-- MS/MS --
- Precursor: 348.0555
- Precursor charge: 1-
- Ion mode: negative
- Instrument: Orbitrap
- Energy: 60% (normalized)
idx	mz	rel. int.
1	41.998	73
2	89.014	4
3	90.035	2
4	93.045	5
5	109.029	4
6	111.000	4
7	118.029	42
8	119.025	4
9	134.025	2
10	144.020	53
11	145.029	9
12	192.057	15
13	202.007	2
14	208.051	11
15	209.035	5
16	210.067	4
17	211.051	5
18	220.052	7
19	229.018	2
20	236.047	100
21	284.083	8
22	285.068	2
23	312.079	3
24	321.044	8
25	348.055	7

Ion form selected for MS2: [M-H]-
Formulas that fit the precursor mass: C10H21Cl2N3O4S (-0.6 ppm), C17H17ClNO3P (-2.0 ppm), C19H12ClN3O2 (+2.8 ppm), C14H12FN5O3S (-4.9 ppm), C12H15NO11 (-5.0 ppm); 47 CHNOPSFCl formulas within 5 ppm
Formula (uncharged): C19H12ClN3O2
Note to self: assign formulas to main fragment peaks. 236.047 C13H6N3O2-; 118.029 C7H4NO-; 41.998 CNO-
Structure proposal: O=C(Nc1cncc(-c2nc3ccccc3o2)c1)c1cccc(Cl)c1
Give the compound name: N-[5-(1,3-benzoxazol-2-yl)pyridin-3-yl]-3-chlorobenzamide
